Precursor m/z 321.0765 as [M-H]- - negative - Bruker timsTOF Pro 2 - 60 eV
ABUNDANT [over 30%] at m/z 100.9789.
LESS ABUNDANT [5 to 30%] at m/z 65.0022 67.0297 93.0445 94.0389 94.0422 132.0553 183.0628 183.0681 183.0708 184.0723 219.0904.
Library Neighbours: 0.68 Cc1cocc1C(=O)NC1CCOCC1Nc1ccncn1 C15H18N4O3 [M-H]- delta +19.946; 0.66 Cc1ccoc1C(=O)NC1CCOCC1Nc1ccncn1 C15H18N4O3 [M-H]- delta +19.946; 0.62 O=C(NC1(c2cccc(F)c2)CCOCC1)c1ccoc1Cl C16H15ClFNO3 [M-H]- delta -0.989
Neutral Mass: 322.0833
Formula: C14H15ClN4O3
Fragments: 183.0681 C10H7N4-, 100.9789 C4H2ClO-, 93.0445 C5H5N2-
Groups: amide, furan, pyrimidine, aryl chloride
Smiles: O=C(NC1CCOCC1Nc1ccncn1)c1ccoc1Cl
